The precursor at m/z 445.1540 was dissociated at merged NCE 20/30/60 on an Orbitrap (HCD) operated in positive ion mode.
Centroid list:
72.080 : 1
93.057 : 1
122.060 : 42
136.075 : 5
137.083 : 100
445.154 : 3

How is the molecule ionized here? [M+H]+. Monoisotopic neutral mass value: 444.1467. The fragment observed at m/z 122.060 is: C7H8NO+. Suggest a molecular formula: C21H24N4O5S. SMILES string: N1(C(=O)c2cn[nH]c2-c2cc(S(=O)(=O)Nc3ccc(OC)cc3C)c(C)o2)CCCC1. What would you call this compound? N-(4-METHOXY-2-METHYLPHENYL)-2-METHYL-5-[4-(PYRROLIDINE-1-CARBONYL)-1H-PYRAZOL-5-YL]FURAN-3-SULFONAMIDE.
